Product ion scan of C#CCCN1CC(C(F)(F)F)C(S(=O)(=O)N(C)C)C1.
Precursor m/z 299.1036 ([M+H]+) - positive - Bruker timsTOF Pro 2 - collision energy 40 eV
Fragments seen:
LESS ABUNDANT (5-30%) at m/z 141.051 [C8H7F2+]; 152.068 [C6H9F3N+]; 188.069 [C9H9F3N+]; 190.084 [C9H11F3N+].
ABUNDANT (30-100%) at m/z 94.065 [C6H8N+]; 106.065 [C7H8N+]; 138.053 [C5H7F3N+]; 150.053 [C6H7F3N+].
